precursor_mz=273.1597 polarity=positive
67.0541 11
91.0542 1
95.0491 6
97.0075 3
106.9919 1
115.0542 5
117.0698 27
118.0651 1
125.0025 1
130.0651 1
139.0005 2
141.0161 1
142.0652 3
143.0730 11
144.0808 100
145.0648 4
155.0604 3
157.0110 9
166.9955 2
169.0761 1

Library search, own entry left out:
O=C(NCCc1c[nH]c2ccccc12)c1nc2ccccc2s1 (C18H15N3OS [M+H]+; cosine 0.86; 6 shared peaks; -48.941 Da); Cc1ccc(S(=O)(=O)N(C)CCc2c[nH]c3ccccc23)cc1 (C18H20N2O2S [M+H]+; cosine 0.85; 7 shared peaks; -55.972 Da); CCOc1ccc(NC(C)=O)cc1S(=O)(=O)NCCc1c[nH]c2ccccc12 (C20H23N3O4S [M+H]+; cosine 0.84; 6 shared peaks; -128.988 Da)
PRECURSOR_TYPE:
[M+H]+
Possible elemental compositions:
C16H20N2O2 (-0.2 ppm), C7H22FN6O2P (-0.6 ppm), C8H22ClFN6O (-1.3 ppm), C13H24ClF3 (+2.1 ppm), C11H20F4N2O (+4.6 ppm); 9 CHNOPSFCl formulas within 5 ppm
Empirical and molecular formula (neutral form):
C16H20N2O2
Elemental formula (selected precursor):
C16H21N2O2+
Instrument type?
Orbitrap ID-X
Collision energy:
NCE 60%
